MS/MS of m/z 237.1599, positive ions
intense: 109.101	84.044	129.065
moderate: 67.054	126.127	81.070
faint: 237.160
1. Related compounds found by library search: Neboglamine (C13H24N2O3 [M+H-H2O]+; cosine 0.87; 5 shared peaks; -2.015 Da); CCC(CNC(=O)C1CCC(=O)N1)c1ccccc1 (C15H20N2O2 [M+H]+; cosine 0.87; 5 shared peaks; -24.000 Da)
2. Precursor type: [M+H-H2O]+
3. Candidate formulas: C13H22N2O3 (+0.6 ppm), C8H23ClN6O (+3.9 ppm), C7H23N6O2P (+4.6 ppm); 5 CHNOPSFCl formulas within 5 ppm
4. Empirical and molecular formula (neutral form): C13H22N2O3
5. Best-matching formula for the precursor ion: C13H21N2O2+
6. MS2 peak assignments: 129.065 C5H9N2O2+, 109.101 C8H13+, 84.044 C4H6NO+
7. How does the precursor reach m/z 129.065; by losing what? C8H12
8. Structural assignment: OC1(CNC(=O)C2CCC(=O)N2)CCCC(C)C1
9. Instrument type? Orbitrap ID-X
10. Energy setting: NCE 30%
